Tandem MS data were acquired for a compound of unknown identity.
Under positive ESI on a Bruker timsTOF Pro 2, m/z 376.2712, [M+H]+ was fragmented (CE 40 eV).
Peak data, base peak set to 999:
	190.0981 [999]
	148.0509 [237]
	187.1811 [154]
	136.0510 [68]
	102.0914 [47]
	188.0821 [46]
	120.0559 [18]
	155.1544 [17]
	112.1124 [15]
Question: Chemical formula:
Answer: C20H33N5O2
Question: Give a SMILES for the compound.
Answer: CCCC1CN(C(=O)Nc2cccnc2N2CCCC2)CCN1CCOC
